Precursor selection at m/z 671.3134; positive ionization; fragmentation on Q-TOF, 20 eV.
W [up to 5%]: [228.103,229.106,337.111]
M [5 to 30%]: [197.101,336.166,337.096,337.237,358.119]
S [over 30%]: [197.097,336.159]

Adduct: [2M+H]+. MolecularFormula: C21H21NO3. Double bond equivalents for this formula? 12. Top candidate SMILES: COc1ccc(C(NC(=O)c2cc(C)oc2C)c2ccccc2)cc1.
